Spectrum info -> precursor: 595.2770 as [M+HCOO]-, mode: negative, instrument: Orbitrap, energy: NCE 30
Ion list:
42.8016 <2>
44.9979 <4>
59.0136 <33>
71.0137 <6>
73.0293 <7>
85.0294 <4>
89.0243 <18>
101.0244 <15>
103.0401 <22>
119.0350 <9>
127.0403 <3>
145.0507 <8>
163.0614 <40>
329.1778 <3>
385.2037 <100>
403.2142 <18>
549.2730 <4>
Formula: C29H42O10
Smiles: CC1OC(OC2CCC3(C=O)C4CCC5(C)C(C6=CC(=O)OC6)CCC5(O)C4CCC3(O)C2)C(O)C(O)C1O
Name: Convallatoxin
